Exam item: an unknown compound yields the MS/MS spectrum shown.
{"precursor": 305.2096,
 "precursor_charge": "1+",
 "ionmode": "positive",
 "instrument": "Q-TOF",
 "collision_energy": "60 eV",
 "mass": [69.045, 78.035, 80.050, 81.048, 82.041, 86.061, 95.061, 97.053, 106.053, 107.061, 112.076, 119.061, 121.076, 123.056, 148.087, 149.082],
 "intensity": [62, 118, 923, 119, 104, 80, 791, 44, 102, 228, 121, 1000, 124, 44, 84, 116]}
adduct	[M+H]+
precursor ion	C15H25N6O+
formula	C15H24N6O
smiles	COC1CC(c2ncc[nH]2)N(Cc2ncnn2CC(C)C)C1
name	5-{[(4R)-2-(1H-imidazol-2-yl)-4-methoxypyrrolidin-1-yl]methyl}-1-(2-methylpropyl)-1H-1,2,4-triazole
